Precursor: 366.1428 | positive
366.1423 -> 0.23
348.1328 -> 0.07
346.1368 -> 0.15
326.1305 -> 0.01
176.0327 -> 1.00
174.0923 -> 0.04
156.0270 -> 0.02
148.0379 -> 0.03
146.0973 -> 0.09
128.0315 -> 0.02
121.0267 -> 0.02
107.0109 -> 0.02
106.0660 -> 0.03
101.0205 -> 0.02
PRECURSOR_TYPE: [M+H]+. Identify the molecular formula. C18H18F3N3O2. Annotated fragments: 348.1328 C18H17F3N3O+, 346.1368 C18H18F2N3O2+, 176.0327 C7H5F3NO+. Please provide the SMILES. Cn1cc(C(=O)NC2CCCN(c3ccccc3)C2=O)c(C(F)(F)F)c1. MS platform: Bruker timsTOF Pro 2. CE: 20/40/60 eV combined. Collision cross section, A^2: 179.7.
